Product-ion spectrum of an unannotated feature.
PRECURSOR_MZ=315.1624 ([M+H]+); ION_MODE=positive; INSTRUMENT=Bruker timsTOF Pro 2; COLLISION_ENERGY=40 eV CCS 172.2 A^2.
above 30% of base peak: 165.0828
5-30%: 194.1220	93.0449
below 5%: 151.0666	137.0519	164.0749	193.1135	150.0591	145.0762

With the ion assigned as [M+H]+, the free molecule has mass 315.1624 - 1.0073 = 314.1551.
Taking C17H19FN4O from the 34 candidates at 10 ppm (+2.7 ppm error, RDBE 10).
Main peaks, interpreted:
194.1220 C11H15FN2+, loss of C6H5N2O
165.0828 C9H10FN2+, loss of C8H10N2O
93.0449 C5H5N2+, loss of C12H15FN2O
It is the C17H19FN4O compound drawn as C1CN(CCC)c2ccc(F)cc2N1C(=O)c1cnc(C)cn1.
